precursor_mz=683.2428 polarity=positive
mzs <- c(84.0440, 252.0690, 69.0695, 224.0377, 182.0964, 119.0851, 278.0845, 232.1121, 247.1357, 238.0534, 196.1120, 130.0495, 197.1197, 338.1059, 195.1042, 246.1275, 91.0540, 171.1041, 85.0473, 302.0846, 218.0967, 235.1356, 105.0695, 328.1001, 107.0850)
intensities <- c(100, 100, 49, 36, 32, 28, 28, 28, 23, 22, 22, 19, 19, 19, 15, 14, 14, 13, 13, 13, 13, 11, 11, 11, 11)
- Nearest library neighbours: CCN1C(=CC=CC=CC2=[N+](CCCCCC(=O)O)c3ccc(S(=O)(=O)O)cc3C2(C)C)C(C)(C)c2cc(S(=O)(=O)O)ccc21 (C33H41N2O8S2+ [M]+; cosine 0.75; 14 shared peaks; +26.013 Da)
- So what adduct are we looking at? [M+H]+
- Which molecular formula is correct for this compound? C35H42N2O8S2
- Looking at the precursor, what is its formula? C35H43N2O8S2+
- SMILES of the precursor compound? C(C=CC=CC=CC1=[N+](CCCCCC(=O)O)c2ccc(S(=O)(=O)O)cc2C1(C)C)=C1N(CC)c2ccc(S(=O)(=O)[O-])cc2C1(C)C
- Which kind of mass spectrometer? Orbitrap ID-X
- Energy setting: NCE 60%
